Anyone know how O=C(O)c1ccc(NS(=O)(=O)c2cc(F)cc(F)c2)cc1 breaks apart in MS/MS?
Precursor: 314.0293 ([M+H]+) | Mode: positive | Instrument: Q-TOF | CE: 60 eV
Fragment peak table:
STRONG (>30%)	80.0499; 81.0329; 90.0342 [C6H4N+]; 91.0417 [C6H5N+]; 92.0502; 108.0451; 119.0380
MEDIUM (5-30%)	63.0229; 63.0251; 65.0384; 81.0364; 91.0449; 92.0261 [C6H4O+]; 108.0014; 113.0230; 118.0303; 119.0350; 120.0469; 122.0232; 137.0471 [C7H7NO2+]
